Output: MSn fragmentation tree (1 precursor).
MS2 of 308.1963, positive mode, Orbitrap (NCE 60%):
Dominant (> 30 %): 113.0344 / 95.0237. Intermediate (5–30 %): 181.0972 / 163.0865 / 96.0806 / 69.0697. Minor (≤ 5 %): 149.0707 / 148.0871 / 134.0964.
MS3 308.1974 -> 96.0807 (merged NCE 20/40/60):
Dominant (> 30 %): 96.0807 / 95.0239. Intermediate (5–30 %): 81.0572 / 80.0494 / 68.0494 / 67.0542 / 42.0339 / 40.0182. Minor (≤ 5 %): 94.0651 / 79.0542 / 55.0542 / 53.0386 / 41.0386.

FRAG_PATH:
C16H26N3O3+ -(C10H16N2O3)-> C6H10N+
Which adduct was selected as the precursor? [M+H]+. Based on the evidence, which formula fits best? C16H25N3O3. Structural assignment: COCC1(O)CCN(C(=O)c2ccn(C3CCCC3)n2)CC1.
